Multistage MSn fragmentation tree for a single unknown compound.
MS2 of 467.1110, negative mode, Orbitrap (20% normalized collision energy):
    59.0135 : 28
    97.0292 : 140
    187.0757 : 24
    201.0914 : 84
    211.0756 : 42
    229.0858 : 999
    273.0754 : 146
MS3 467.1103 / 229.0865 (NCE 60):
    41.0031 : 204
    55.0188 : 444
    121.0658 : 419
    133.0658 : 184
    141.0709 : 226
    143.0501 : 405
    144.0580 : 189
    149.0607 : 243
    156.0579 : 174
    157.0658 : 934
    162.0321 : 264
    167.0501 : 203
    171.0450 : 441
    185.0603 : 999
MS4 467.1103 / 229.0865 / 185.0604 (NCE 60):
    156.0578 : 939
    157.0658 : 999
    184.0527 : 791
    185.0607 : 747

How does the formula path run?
C22H24ClO9-, minus C8H11ClO6 gives C14H13O3-, minus C2H4O gives C12H9O2-
Identify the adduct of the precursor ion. [M+Cl]-
What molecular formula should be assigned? C22H24O9
What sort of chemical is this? Prenol lipids / Terpene lactones
Predicted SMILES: C=C1C(=O)OC2C1C(OC(=O)C(=CC)COC(C)=O)C(O)C(C)=C1C(=O)C3OC3(C)C12
